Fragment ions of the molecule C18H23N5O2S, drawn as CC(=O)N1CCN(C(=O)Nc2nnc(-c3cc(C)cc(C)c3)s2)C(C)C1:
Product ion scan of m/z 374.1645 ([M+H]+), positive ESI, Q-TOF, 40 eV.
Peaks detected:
m/z (Th) = 234.0524 232.0541 204.0596 189.0490 173.0720 164.0539 143.1187 132.0814 131.0737 127.0874 126.0921 105.0704 101.1081 100.0762 86.0604 84.0808
Rel. Int. = 0.065 1.000 0.053 0.042 0.053 0.048 0.205 0.183 0.114 0.421 0.164 0.045 0.256 0.036 0.090 0.049
assignment = - [C11H10N3OS+] [C10H10N3S+] [C10H9N2S+] - - [C7H15N2O+] - - [C6H11N2O+] [C7H12NO+] [C8H9+] [C5H13N2+] [C5H10NO+] [C4H8NO+] [C5H10N+]
Ion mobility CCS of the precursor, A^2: 198.0
